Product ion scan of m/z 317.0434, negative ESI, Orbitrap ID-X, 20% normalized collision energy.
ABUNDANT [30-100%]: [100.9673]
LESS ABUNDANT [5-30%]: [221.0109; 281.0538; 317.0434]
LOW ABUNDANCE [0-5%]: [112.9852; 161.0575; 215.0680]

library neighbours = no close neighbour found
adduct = [M-H]-
neutral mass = 318.0511
formula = C10H9F3N6OS
precursor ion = C10H8F3N6OS-
groups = amide; thioether; pyrimidine; trifluoromethyl
smiles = CC(SC(F)(F)F)C(=O)Nc1ncnn1-c1ncccn1
